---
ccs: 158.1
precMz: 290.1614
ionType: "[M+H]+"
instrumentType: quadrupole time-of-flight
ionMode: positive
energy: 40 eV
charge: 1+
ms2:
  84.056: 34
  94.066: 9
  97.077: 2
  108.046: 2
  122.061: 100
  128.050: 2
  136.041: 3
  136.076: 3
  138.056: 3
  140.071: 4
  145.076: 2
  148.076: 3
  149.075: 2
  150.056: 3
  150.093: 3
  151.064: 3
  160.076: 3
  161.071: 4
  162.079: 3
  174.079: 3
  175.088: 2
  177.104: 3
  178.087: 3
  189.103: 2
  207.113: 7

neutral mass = 289.1539
formula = C14H19N5O2
groups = methoxy; secondary amine; pyridine
smiles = COc1ccc(C2OCCC2NCc2cnnn2C)cn1
